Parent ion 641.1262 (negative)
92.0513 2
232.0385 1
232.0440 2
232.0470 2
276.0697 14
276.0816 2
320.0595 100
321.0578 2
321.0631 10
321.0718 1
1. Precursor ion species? [2M-H]-
2. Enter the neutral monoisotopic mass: 321.0671
3. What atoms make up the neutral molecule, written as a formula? C15H15NO5S
4. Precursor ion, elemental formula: C30H29N2O10S2-
5. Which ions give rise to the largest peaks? 320.0595 C15H14NO5S-, 276.0697 C14H14NO3S-
6. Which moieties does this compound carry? carboxylic acid, aniline nitrogen, sulfonamide, benzene ring
7. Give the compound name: 2-ethoxy-5-(phenylsulfamoyl)benzoic acid
8. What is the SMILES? CCOc1ccc(S(=O)(=O)Nc2ccccc2)cc1C(=O)O
9. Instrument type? Bruker timsTOF Pro 2
10. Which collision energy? 20 eV
11. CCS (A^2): 233.1
